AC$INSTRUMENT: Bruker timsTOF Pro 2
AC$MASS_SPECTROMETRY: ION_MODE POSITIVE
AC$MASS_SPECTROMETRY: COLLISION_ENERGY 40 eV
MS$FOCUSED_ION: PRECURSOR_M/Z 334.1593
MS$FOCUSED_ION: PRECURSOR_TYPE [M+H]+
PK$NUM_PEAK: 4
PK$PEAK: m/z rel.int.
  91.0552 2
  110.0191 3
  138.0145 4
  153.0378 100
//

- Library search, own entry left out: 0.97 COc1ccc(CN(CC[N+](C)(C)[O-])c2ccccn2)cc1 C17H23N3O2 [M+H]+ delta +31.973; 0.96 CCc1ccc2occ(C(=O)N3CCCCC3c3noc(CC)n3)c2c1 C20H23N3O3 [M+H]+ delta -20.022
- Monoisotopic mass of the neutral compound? 333.1511
- Candidate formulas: C15H17F2N7 (+2.0 ppm), C17H23N3O2S (+2.8 ppm), C14H24F5NS (-8.8 ppm); 47 CHNOPSFCl formulas within 10 ppm
- Neutral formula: C17H23N3O2S
- Inferred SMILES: CCc1sc(C(=O)NC(c2nc(C3CC3)no2)C(C)C)cc1C
- Compound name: N-[1-(3-cyclopropyl-1,2,4-oxadiazol-5-yl)-2-methylpropyl]-5-ethyl-4-methylthiophene-2-carboxamide
